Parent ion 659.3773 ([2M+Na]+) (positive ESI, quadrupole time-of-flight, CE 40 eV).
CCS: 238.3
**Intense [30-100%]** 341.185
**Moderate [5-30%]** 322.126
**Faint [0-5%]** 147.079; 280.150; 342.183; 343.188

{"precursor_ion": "C36H52N4NaO6+", "formula": "C18H26N2O3", "smiles": "CCOC(=O)N1CCC(NC(=O)c2ccc(C(C)C)cc2)CC1"}
